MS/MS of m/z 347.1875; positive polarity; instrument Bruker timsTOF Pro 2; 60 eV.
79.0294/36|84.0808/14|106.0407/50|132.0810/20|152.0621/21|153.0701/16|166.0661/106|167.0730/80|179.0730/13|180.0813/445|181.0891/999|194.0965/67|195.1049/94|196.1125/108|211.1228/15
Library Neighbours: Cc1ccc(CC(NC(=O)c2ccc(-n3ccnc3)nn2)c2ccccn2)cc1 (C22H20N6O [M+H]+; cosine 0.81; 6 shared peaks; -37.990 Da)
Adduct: [M+H]+
Formula: C21H22N4O
Fragments: 196.1125 C14H14N+; 195.1049 C14H13N+; 194.0965 C14H12N+; 181.0891 C13H11N+; 180.0813 C13H10N+
Name: N-[(3,5-dimethylphenyl)(pyridin-3-yl)methyl]-N-ethylpyrazine-2-carboxamide
Smiles: CCN(C(=O)c1cnccn1)C(c1cccnc1)c1cc(C)cc(C)c1
